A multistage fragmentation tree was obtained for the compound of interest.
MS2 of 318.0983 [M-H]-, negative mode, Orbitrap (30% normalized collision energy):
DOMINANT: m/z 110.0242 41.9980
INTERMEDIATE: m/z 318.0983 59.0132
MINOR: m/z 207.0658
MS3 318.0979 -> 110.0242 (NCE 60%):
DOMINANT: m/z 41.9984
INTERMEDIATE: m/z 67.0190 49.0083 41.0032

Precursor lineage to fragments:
C16H16NO6- -(C11H12O4)-> C5H4NO2-
1. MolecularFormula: C16H17NO6
2. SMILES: COc1ccc(C(CC(=O)O)NC(=O)c2ccco2)cc1OC
